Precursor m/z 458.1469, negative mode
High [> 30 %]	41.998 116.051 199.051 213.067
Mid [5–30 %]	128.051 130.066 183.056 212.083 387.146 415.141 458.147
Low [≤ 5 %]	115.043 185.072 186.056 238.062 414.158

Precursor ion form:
[M-H]-
Formulas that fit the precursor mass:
C24H21N5O5 (-0.2 ppm), C14H27F2N7O4S2 (+1.7 ppm), C19H30ClN5O2S2 (+2.7 ppm), C11H25F4N7O6S (+4.1 ppm); 122 CHNOPSFCl formulas within 5 ppm
Formula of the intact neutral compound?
C24H21N5O5
Label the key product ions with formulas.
213.067 C12H9N2O2-, 199.051 C11H7N2O2-, 116.051 C8H6N-
Which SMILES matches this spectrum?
N(Cc1cccc(C2(C)NC(=O)NC2=O)c1)C(=O)CN1C(=O)Cn2c(cc3ccccc32)C1=O
MS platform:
Orbitrap ID-X, MSn scans merged into one pseudo-MS2
Collision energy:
merged NCE 20/30/40/45/60
